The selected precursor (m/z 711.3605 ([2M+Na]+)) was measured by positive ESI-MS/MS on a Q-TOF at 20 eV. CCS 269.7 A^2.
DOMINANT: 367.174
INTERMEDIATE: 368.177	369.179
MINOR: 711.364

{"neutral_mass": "344.1848", "formula": "C18H24N4O3", "fragments": "367.174 C18H24N4NaO3+"}
